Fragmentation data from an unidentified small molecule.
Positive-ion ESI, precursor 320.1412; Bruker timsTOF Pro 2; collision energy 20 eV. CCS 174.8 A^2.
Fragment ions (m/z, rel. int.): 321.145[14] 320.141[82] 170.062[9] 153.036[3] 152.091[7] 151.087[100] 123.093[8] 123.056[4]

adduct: [M+H]+
formula: C16H18FN3O3
smiles: COc1cccc(C(=O)NC2(c3nc(C)c[nH]3)CCOC2)c1F
name: 2-fluoro-3-methoxy-N-[3-(4-methyl-1H-imidazol-2-yl)oxolan-3-yl]benzamide
